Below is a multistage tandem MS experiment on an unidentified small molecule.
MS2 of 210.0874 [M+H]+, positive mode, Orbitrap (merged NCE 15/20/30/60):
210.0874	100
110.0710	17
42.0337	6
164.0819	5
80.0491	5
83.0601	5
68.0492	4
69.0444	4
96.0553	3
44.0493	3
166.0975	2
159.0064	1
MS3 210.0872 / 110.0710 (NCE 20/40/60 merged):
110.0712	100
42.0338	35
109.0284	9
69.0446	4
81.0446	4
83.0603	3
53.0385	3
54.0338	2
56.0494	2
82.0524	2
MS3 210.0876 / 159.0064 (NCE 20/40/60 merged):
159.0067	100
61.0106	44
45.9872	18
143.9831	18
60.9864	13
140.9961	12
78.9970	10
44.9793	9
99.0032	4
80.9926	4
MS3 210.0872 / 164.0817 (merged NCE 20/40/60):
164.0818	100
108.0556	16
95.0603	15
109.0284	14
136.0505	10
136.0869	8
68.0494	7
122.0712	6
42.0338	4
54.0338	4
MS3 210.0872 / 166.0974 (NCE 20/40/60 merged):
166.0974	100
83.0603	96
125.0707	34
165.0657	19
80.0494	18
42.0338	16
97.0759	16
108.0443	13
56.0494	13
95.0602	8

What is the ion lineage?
C9H12N3O3+, minus C4H4O3 gives C5H8N3+
C9H12N3O3+, minus C2H11O gives C7HN3O2+
C9H12N3O3+, minus CH2O2 gives C8H10N3O+
C9H12N3O3+, minus CO2 gives C8H12N3O+
formula	C9H11N3O3
smiles	Cn1cc(N2CC(C(=O)O)CC2=O)cn1
